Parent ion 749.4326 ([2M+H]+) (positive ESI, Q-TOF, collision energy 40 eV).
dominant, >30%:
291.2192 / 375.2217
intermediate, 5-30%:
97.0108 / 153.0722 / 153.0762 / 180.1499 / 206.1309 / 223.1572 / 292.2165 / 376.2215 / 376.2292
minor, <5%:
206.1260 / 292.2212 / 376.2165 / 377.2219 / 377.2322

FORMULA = C20H30N4OS
SMILES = CC(C)CC(NC(=O)N1Cc2cnn(C)c2CC(C)(C)C1)c1cccs1
